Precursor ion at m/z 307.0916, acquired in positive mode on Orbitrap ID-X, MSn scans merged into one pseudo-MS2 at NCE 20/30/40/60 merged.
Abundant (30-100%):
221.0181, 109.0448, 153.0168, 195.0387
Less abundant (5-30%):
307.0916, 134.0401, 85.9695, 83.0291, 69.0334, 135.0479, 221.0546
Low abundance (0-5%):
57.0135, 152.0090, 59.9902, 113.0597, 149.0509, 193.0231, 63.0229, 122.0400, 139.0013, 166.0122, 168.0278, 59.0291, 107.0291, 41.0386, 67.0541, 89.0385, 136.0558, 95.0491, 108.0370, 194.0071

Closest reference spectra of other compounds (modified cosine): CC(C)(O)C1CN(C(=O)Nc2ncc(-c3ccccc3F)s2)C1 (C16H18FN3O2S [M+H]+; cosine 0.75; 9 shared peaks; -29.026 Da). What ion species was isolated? [M+H]+. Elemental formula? C15H15FN2O2S. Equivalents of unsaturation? 9. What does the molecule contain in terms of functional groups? amide, benzene ring, thiazole, aryl fluoride. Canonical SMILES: CC1OCCC1C(=O)Nc1ncc(-c2ccc(F)cc2)s1.
